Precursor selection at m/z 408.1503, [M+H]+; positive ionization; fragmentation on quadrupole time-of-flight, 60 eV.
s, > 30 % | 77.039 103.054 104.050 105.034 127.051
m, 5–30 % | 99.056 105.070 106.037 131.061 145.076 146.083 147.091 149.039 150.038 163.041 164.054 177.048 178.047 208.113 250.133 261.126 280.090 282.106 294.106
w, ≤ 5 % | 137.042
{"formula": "C21H21N5O2S", "smiles": "Cc1ccc(-n2c(SCC(=O)N3CCNC3=O)nnc2-c2ccccc2)cc1C"}
